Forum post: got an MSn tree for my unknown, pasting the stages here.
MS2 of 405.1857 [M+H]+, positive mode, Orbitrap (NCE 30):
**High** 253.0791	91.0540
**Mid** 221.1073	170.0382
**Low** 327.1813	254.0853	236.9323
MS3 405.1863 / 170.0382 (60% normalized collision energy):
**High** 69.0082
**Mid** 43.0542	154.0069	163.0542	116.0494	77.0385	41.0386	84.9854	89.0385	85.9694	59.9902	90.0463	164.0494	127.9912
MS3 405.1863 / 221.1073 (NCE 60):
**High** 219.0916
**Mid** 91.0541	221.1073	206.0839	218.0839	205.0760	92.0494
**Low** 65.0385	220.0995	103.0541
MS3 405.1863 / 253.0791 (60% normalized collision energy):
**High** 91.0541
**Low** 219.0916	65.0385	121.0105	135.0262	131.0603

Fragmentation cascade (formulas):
C22H25N6S+, minus C7H12N4S gives C15H13N2+
C22H25N6S+, minus C7H12N4 gives C15H13N2S+
FORMULA	C22H24N6S
SMILES	c1ccc(Cn2c(CSc3nnnn3C3CCCCC3)nc3ccccc32)cc1
